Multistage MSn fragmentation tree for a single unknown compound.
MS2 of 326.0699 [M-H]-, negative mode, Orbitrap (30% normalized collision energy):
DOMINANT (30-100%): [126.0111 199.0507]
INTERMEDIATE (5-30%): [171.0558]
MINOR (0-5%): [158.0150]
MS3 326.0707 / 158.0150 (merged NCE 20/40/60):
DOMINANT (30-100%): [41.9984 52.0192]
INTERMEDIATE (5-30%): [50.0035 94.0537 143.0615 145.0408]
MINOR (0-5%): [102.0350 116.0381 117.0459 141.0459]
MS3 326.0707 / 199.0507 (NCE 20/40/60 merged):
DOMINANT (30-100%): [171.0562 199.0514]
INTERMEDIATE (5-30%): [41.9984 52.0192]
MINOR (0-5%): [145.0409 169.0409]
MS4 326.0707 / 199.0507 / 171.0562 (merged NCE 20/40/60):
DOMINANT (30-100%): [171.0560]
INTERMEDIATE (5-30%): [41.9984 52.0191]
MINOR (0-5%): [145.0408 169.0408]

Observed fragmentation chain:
C17H13ClN3O2-, minus C6H6ClN gives C11H7N2O2-, minus CO gives C10H7N2O-
Molecular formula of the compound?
C17H14ClN3O2
Compound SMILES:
O=C(CCc1nc(=O)c2ccccc2[nH]1)Nc1cccc(Cl)c1
